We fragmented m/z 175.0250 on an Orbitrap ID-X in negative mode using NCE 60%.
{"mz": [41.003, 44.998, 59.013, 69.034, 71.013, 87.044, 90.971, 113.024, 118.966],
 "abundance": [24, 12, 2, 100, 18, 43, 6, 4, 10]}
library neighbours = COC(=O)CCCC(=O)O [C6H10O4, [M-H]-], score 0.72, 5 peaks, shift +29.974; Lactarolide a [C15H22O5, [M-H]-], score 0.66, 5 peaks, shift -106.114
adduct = [M-H]-
candidate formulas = C6H8O6 (+1.1 ppm), C7H12OS2 (-3.9 ppm)
formula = C6H8O6
diagnostic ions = 59.013 = acetate or sugar cross-ring ion
smiles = C(=O)(O)CC(CC(=O)O)C(=O)O
name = Tricarballylic acid
